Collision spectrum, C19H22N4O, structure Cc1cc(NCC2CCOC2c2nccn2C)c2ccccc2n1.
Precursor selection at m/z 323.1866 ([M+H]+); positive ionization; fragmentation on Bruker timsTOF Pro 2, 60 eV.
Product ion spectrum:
abundant	170.0846 [C11H10N2+]	171.0922 [C11H11N2+]
less abundant	83.0605 [C4H7N2+]	95.0606 [C5H7N2+]	107.0608 [C6H7N2+]	120.0684 [C7H8N2+]	121.0762 [C7H9N2+]	122.0842 [C7H10N2+]	123.0919 [C7H11N2+]	133.0766 [C8H9N2+]	134.0843 [C8H10N2+]	135.0916 [C8H11N2+]	143.0736 [C10H9N+]	156.0690 [C10H8N2+]	159.0923 [C10H11N2+]	169.0768 [C11H9N2+]
CCS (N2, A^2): 176.9
